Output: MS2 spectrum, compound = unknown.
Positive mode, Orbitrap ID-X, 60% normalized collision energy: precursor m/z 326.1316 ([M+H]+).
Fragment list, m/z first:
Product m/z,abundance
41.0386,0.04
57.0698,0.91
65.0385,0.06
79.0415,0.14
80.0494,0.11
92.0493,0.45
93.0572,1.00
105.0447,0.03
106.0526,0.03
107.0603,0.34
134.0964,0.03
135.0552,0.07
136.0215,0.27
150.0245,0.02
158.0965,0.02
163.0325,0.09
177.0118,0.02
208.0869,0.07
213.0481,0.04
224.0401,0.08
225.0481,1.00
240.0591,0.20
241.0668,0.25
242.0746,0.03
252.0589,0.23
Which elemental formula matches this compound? C18H19N3OS
Which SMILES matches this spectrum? CC(C)(C)C(=O)N(Cc1ccccn1)c1nc2ccccc2s1
